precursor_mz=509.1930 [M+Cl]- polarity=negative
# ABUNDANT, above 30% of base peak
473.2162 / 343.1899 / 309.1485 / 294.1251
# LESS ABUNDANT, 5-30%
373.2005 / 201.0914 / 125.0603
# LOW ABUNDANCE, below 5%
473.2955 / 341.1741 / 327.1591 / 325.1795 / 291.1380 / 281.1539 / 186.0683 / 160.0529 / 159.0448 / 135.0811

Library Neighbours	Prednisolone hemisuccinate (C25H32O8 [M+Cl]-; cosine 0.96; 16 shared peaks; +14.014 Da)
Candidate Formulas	C24H40Cl2N2OS (-0.5 ppm), C26H34O8 (-3.7 ppm), C21H25F3N10 (+4.3 ppm), C22H31ClN8O2 (-4.7 ppm); 102 CHNOPSFCl formulas within 5 ppm
Formula	C26H34O8
Precursor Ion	C26H34ClO8-
Fragments	473.2162 C26H33O8-; 294.1251 C19H18O3-; 125.0603 C7H9O2-
Neutral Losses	ClH (hydrogen chloride) to 473.2162
Smiles	CC1CC2C(C(O)CC3(C)C2CCC3(O)C(=O)COC(=O)CCC(=O)O)C2(C)C=CC(=O)C=C12
Name	Methylprednisolone hemisuccinate
Instrument	Orbitrap ID-X
Collision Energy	stepped or merged NCE 15/20/60
